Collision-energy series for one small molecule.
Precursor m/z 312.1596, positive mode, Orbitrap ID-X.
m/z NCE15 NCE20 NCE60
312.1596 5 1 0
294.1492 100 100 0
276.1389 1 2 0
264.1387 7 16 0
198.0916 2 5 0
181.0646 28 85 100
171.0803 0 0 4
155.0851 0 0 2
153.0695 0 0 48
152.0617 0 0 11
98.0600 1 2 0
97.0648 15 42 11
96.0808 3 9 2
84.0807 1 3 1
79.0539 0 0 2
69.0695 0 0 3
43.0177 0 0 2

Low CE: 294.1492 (C19H20NO2+) most intense. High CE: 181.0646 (C13H9O+) most intense.
Adduct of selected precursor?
[M+H]+
Fragment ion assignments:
294.1492 C19H20NO2+; 264.1387 C18H18NO+; 181.0646 C13H9O+; 153.0695 C12H9+; 152.0617 C12H8+; 97.0648 C6H9O+
Identify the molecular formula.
C19H21NO3
Resolved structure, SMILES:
O=C(NCC1(O)CCOCC1)c1ccc(-c2ccccc2)cc1
